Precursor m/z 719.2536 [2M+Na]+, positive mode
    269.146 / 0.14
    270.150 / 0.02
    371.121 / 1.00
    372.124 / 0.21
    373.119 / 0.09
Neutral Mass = 348.1319
Formula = C15H22F2N2O3S
Precursor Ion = C30H44F4N4NaO6S2+
Smiles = CC(CNC(=O)N(C)C(C)CS(C)(=O)=O)c1ccc(F)c(F)c1
Instrument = Bruker timsTOF Pro 2
Collision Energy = stepped 20/40/60 eV
Ccs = 246.8
